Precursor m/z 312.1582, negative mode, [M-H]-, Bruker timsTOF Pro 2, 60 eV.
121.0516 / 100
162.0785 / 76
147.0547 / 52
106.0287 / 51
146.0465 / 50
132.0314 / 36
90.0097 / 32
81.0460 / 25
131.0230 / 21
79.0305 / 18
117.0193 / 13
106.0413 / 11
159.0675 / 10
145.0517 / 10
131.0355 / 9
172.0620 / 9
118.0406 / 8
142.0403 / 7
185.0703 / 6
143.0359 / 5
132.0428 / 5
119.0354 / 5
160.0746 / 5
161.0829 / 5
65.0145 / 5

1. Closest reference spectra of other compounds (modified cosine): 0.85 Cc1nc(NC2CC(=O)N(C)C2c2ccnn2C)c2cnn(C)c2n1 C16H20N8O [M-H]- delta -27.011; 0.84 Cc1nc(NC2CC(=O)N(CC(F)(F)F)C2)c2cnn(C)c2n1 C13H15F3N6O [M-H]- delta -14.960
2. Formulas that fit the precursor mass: C12H28FN3OS2 (-1.0 ppm), C15H19N7O (+1.2 ppm), C14H23F4NO2 (-3.2 ppm); 28 CHNOPSFCl formulas within 10 ppm
3. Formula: C15H19N7O
4. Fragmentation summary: 162.0785 C7H8N5-; 147.0547 C8H7N2O-; 146.0465 C6H4N5-; 106.0287 C6H4NO-; 81.0460 C4H5N2-
5. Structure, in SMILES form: n1cc2c(NC3CCOC3c3ccnn3C)nc(C)nc2n1C
6. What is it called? 1,6-dimethyl-N-[(2S,3S)-2-(1-methyl-1H-pyrazol-5-yl)oxolan-3-yl]-1H-pyrazolo[3,4-d]pyrimidin-4-amine
